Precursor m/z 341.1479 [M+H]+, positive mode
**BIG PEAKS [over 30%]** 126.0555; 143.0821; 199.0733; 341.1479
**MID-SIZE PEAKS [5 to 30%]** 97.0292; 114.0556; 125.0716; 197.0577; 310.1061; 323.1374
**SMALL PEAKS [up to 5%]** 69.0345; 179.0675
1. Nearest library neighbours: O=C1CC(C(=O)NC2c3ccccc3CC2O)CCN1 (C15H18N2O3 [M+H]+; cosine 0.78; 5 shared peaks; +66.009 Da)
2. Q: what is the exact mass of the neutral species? 340.1399
3. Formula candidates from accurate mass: C13H21N6O3P (-1.9 ppm), C17H19F3N2O2 (+2.2 ppm), C13H26Cl2N4O2 (-7.8 ppm), C14H28O5S2 (+8.3 ppm); 61 CHNOPSFCl formulas within 10 ppm
4. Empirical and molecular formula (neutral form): C17H19F3N2O2
5. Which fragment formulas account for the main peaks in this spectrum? 323.1374 C17H18F3N2O+; 310.1061 C16H15F3NO2+; 199.0733 C11H10F3+; 197.0577 C11H8F3+; 143.0821 C6H11N2O2+; 126.0555 C6H8NO2+; 114.0556 C5H8NO2+; 97.0292 C5H5O2+
6. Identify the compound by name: N'1-methyl-N1-[(1r,3r)-3-[4-(trifluoromethyl)phenyl]cyclobutyl]cyclopropane-1,1-dicarboxamide
7. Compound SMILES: C1(NC(=O)C2(C(=O)NC)CC2)CC(c2ccc(C(F)(F)F)cc2)C1
8. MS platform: Bruker timsTOF Pro 2
9. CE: 20 eV
10. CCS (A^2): 189.3
